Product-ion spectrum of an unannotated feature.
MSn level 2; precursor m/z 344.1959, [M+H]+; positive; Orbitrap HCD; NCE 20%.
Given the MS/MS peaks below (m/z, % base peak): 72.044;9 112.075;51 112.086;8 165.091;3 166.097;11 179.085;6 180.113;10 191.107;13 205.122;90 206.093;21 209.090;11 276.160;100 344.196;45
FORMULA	C19H25N3O3
SMILES	Cc1c(C)c2c(c(C)c1O)CCC(C)(C(=O)NCCn1cccn1)O2
